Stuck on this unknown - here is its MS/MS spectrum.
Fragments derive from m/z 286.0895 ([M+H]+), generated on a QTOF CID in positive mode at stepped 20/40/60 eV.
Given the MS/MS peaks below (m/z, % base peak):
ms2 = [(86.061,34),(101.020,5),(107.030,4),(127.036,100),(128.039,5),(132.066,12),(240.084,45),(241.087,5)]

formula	C13H13F2NO4
groups	carboxylic acid; amide; benzene ring; aryl fluoride
smiles	C1(NC(=O)Cc2c(F)cccc2F)CCOC1C(=O)O
